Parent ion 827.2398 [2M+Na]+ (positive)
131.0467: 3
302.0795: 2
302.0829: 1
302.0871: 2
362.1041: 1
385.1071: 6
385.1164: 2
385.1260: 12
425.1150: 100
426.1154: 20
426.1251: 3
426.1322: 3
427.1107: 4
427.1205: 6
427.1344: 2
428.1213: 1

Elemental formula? C20H22N2O5S. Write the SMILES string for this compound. C(Cc1ccc(C(=O)O)cc1)NC(=O)c1cccc(S(=O)(=O)N2CCCC2)c1. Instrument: Bruker timsTOF Pro 2. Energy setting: 60 eV. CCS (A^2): 271.1.
